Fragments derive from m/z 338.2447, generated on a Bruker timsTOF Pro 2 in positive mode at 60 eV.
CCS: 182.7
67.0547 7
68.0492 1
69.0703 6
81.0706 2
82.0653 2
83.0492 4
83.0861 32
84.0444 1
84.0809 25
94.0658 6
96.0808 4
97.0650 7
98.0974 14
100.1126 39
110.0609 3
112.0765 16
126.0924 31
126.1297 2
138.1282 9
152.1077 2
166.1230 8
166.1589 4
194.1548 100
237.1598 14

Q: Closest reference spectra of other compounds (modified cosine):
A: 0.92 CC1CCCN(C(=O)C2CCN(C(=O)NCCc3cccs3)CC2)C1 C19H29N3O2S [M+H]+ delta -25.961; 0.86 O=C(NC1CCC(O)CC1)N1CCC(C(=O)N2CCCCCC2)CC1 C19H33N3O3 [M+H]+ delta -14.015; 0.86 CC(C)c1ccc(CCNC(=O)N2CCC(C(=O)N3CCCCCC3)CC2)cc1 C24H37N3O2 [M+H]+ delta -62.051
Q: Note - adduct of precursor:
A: [M+H]+
Q: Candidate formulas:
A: C18H31N3O3 (+2.6 ppm), C16H33F2N3S (+3.3 ppm), C16H28FN7 (-4.7 ppm), C18H34ClF2N (+7.8 ppm), C23H31NO (-9.3 ppm); 16 CHNOPSFCl formulas within 10 ppm
Q: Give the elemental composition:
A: C18H31N3O3
Q: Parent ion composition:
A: C18H32N3O3+
Q: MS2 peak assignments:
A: 237.1598 C13H21N2O2+, 194.1548 C12H20NO+, 126.0924 C7H12NO+, 112.0765 C6H10NO+, 100.1126 C6H14N+, 98.0974 C6H12N+, 84.0809 C5H10N+, 83.0861 C6H11+
Q: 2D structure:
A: CC1CCN(C(=O)C2CCN(C(=O)NCC3CCCO3)CC2)CC1
